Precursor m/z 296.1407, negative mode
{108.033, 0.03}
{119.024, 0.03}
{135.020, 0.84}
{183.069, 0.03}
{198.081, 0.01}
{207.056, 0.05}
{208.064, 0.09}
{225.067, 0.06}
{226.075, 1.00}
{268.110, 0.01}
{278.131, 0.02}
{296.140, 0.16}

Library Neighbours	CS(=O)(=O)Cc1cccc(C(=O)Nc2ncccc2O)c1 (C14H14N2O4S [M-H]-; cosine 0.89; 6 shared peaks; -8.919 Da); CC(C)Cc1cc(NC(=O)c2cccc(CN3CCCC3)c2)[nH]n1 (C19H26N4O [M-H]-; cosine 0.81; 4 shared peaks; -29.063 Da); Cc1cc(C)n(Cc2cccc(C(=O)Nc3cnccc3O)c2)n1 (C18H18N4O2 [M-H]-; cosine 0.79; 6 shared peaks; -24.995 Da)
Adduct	[M-H]-
Formula	C17H19N3O2
Precursor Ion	C17H18N3O2-
Smiles	O=C(Nc1cnccc1O)c1cccc(CN2CCCC2)c1
Instrument	Bruker timsTOF Pro 2
Collision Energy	40 eV
Ccs	242.2
